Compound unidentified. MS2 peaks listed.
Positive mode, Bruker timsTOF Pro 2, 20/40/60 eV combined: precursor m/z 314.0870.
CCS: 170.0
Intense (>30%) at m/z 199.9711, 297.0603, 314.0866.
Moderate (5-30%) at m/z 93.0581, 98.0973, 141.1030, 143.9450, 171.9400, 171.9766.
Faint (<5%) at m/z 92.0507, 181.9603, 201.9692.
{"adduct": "[M+H]+", "precursor_ion": "C13H21BrN3O+", "formula": "C13H20BrN3O", "smiles": "CCn1cc(Br)cc1C(=O)N1CCCCC1CN"}
